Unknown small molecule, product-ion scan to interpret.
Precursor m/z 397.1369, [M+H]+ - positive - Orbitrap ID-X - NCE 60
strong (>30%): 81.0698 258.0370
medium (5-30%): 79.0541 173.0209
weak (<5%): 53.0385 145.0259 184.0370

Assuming [M+H]+, subtracting the adduct gives 397.1369 - 1.0073 = 396.1296 Da for the neutral.
For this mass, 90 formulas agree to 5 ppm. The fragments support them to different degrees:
C19H19F3N2O4 -0.2 ppm, 100%
C14H25N2O9P -0.4 ppm, 100%
C17H16N8O4 +0.4 ppm, 100%
Equal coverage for C19H19F3N2O4 and C17H16N8O4 in the MS/MS; the formula we report is C19H19F3N2O4 (-0.2 ppm, RDBE 10).
Key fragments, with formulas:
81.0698 C6H9+, loss of C13H11F3N2O4
79.0541 C6H7+, loss of C13H13F3N2O4
Substructure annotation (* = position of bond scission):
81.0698 *C1CCC(*)CC1
Identified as COC(=O)C1CCC(NC(=O)c2cc(-c3ccccc3C(F)(F)F)on2)CC1 (molecular formula C19H19F3N2O4).
